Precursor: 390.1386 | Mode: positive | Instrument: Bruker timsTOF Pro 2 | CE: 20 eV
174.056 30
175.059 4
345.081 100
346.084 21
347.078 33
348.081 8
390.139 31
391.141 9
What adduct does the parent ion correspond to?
[M+H]+
If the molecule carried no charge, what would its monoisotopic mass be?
389.1306
Formula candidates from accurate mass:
C16H22F2N3O4P (-0.7 ppm), C20H21ClFN3O2 (+1.8 ppm), C14H23ClF3N3O4 (-4.1 ppm); 114 CHNOPSFCl formulas within 10 ppm
Neutral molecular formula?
C20H21ClFN3O2
Compound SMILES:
c1cc2c(cc1C(=O)NCC(c1c(F)cccc1Cl)N(C)C)CCC(=O)N2
